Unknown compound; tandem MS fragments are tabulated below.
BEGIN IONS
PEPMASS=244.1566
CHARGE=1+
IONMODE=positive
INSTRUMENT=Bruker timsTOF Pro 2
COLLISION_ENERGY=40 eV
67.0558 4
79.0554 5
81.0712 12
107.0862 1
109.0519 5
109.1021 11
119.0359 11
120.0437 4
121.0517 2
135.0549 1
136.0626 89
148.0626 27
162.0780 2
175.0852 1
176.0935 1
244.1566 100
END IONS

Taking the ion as [M+H]+, the neutral mass is 244.1566 - 1.0073 = 243.1493 Da.
Entry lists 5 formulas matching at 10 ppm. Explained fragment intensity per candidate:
C10H18FN5O -0.9 ppm, 13%
C12H22ClN3 -3.7 ppm, 10%
C13H17N5 +3.8 ppm, 91%
C7H19F2N5O2 -5.6 ppm, 4%
C12H21NO4 +9.3 ppm, 12%
Record: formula C13H17N5; mass accuracy +3.8 ppm; RDBE 8; chosen by fragment support.
Going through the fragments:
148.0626 C6H6N5+, loss of C7H12
136.0626 C5H6N5+, loss of C8H12
119.0359 C5H3N4+, loss of C8H15N
109.1021 C8H13+, loss of C5H5N5
81.0712 C6H9+, loss of C7H9N5
Substructures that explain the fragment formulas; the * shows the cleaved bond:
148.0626 *CN(*)c1ncnc2[nH]ncc12
136.0626 *N(*)c1ncnc2[nH]ncc12
119.0359 *c1ncnc2[nH]ncc12
109.1021 *CCCC1CCCC1*
Best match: C1CCN(c2ncnc3[nH]ncc23)C2CCCC12 [C13H17N5]
